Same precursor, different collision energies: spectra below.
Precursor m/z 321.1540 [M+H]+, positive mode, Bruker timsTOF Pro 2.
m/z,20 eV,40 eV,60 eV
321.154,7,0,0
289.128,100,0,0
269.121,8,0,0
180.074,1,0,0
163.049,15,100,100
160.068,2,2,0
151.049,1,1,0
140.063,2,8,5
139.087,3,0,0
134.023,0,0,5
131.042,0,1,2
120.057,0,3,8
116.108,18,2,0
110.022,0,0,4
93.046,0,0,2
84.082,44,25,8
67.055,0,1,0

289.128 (C12H16F3N4O+) rules the low-energy spectrum, and 163.049 (C6H6F3N2+) rules the high-energy one.
{"fragments": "289.128 C12H16F3N4O+; 163.049 C6H6F3N2+; 116.108 C6H14NO+; 84.082 C5H10N+", "formula": "C13H19F3N4O2", "smiles": "COC1(CNC(=O)NCc2cn(C)nc2C(F)(F)F)CCC1"}
